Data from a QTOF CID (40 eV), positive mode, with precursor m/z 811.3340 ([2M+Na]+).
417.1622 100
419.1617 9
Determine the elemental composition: C23H26N2O2S.
